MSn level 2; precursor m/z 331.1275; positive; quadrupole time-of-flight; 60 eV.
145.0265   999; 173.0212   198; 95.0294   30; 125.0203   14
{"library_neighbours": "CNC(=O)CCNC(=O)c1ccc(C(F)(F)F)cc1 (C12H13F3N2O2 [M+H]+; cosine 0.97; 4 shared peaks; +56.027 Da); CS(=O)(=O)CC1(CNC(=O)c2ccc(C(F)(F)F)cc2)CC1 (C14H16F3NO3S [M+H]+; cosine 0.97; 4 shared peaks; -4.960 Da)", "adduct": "[M+H]+", "formula": "C15H17F3N2O3", "precursor_ion": "C15H18F3N2O3+", "rdbe": "7", "smiles": "CC1(NCC(=O)O)CCN(C(=O)c2cccc(C(F)(F)F)c2)C1"}
